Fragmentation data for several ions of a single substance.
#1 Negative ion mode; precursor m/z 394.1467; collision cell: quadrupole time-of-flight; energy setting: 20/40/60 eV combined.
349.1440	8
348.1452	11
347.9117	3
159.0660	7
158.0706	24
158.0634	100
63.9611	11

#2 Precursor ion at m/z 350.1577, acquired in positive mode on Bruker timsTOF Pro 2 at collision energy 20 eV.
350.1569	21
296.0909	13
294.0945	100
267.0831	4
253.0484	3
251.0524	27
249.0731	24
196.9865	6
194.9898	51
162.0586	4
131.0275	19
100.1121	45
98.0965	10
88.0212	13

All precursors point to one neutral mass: 349.1485 from 394.1467 as [M+HCOO]-, 349.1504 from 350.1577 as [M+H]+.
Question: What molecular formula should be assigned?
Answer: C14H27N3O3S2
Question: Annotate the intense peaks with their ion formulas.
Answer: from the [M+HCOO]- precursor, 348.1452 C14H26N3O3S2-, 158.0634 C7H12NOS-, 63.9611 O2S-
Question: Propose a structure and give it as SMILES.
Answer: C1(C(=O)NC(C)(C)C)CSCN1S(=O)(=O)N1CCCC(C)C1
